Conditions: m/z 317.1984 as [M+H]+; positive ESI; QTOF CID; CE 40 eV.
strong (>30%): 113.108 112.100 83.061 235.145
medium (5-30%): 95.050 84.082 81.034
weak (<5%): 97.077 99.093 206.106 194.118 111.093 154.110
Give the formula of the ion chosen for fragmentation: C17H25N4O2+
Peak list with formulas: 235.145 C13H19N2O2+; 113.108 C6H13N2+; 112.100 C6H12N2+; 97.077 C5H9N2+; 95.050 C6H7O+; 84.082 C5H10N+; 83.061 C4H7N2+; 81.034 C5H5O+
Proposed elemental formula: C17H24N4O2
Q: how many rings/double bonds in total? 8
Notes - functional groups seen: amide, tertiary amine, piperazine, furan, imidazole
Resolved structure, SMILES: CCN1CCN(C(=O)CCc2ccoc2)CC1c1nccn1C
